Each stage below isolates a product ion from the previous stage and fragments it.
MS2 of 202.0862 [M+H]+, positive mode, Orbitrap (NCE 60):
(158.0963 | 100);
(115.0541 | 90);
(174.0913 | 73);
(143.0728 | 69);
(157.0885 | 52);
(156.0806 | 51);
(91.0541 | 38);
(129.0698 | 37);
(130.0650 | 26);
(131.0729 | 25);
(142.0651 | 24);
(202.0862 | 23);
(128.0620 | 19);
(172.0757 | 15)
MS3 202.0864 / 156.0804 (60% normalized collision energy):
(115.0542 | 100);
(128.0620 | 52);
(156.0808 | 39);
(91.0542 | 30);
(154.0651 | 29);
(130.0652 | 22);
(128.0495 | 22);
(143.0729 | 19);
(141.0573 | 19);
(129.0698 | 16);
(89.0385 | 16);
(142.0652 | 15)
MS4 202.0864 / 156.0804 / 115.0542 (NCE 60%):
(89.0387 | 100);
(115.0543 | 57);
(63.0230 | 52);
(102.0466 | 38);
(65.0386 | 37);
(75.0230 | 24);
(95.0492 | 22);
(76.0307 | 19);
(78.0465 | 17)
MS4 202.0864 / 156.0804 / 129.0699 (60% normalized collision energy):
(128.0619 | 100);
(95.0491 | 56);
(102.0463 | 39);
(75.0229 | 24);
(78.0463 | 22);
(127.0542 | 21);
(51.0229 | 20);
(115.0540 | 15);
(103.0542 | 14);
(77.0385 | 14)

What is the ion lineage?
C12H12NO2+, minus CH2O2 gives C11H10N+, minus C2H3N gives C9H7+
C12H12NO2+, minus CH2O2 gives C11H10N+, minus CHN gives C10H9+
formula: C12H11NO2
smiles: Cc1nc2ccccc2c(C(=O)O)c1C
